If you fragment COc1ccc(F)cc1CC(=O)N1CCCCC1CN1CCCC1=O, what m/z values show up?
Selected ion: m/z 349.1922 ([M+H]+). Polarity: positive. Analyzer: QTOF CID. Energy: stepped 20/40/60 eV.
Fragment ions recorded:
81.070 [0.13]
98.060 [0.15]
98.096 [0.17]
109.045 [0.21]
139.056 [0.17]
165.139 [0.52]
183.150 [1.00]
349.192 [0.14]
Ion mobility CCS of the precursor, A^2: 180.4
